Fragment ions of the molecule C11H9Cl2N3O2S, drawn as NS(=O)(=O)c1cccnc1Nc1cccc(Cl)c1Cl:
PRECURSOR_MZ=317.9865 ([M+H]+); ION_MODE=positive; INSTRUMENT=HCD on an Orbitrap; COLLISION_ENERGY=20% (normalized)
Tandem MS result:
strong (>30%): 300.9601 [C11H7Cl2N2O2S+] 317.9864 [C11H10Cl2N3O2S+]
medium (5-30%): 236.9982 [C11H7Cl2N2+] 251.9853 252.9931
weak (<5%): 202.0300 [C11H7ClN2+]
